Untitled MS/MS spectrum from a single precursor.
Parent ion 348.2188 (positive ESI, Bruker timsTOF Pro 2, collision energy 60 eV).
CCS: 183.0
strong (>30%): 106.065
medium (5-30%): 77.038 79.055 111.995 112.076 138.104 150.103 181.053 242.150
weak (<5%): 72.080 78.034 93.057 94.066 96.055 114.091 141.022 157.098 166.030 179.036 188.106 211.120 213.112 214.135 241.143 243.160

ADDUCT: [M+H]+
FORMULA: C21H25N5
SMILES: Cc1ccncc1CNc1ccc(Cc2nnc3n2CCCCC3)cc1
NAME: N-[(4-methylpyridin-3-yl)methyl]-4-({5H,6H,7H,8H,9H-[1,2,4]triazolo[4,3-a]azepin-3-yl}methyl)aniline
